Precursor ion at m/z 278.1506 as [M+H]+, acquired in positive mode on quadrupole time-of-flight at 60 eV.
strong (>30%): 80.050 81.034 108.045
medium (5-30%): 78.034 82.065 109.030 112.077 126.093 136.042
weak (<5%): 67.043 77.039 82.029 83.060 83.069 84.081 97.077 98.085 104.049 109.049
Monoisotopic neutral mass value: 277.1426. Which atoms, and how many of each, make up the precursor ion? C14H20N3O3+. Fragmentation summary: 112.077 C6H10NO+; 108.045 C6H6NO+; 81.034 C5H5O+; 80.050 C5H6N+; 78.034 C5H4N+. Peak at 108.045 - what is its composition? C6H6NO+. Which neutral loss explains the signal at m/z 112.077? C8H10N2O2. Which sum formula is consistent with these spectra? C14H19N3O3. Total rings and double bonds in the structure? 7. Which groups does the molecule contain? amide, tertiary amine, morpholine, pyrrolidine. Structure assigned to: 5-[(4aS,7aR)-4-methyl-octahydropyrrolo[3,4-b][1,4]oxazine-6-carbonyl]-4-cyclopropyl-1,3-oxazole. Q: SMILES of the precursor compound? CN1CCOC2CN(C(=O)c3ocnc3C3CC3)CC21.
